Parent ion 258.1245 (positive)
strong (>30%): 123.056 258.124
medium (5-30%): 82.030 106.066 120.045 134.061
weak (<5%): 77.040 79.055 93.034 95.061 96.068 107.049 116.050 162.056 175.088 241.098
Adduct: [M+H]+
Candidate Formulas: C9H18F3N3S (-0.5 ppm), C14H15N3O2 (+3.1 ppm), C10H21ClFNO3 (-8.5 ppm); 16 CHNOPSFCl formulas within 10 ppm
Formula: C14H15N3O2
Precursor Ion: C14H16N3O2+
Neutral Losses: H3N (ammonia) to 241.098
Diagnostic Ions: 77.040 = phenyl
Smiles: Cc1c(C(=O)N2CCOc3ccccc32)cnn1C
Instrument: Bruker timsTOF Pro 2
Collision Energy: 20/40/60 eV combined
Ccs: 157.1
